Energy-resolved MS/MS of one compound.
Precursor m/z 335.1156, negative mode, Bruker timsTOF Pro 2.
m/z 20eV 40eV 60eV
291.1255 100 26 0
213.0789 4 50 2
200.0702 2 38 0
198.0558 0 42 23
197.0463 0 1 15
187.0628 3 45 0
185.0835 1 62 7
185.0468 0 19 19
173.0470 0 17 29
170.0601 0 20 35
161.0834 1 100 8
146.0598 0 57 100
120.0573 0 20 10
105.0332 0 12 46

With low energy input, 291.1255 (C17H15N4O-) is the prominent product ion; with high energy input, 146.0598 (C9H8NO-) is.
1. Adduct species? [M-H]-
2. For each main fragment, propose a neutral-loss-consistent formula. 291.1255 C17H15N4O-, 213.0789 C11H9N4O-, 197.0463 C10H5N4O-, 187.0628 C9H7N4O-, 185.0835 C10H9N4-, 185.0468 C9H5N4O-, 173.0470 C8H5N4O-, 161.0834 C8H9N4-
3. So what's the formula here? C18H16N4O3
4. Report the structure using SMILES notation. Cc1nn(C)c2ncc(NC(=O)C3Cc4ccccc4C(=O)O3)cc12
